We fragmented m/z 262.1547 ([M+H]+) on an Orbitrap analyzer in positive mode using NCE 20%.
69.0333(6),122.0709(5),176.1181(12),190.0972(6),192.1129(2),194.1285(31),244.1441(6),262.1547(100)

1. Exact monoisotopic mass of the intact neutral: 261.1477
2. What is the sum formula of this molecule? C14H19N3O2
3. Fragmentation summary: 194.1285 C10H16N3O+, 176.1181 C10H14N3+, 69.0333 C4H5O+
4. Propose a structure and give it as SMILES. O=C(Nc1cccnc1N1CCC(O)CC1)C1CC1
